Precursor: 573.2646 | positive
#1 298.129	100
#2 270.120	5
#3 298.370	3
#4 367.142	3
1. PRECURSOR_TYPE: [2M+Na]+
2. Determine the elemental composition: C13H17N5O2
3. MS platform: Bruker timsTOF Pro 2
4. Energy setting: 20/40/60 eV combined
5. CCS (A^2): 262.8
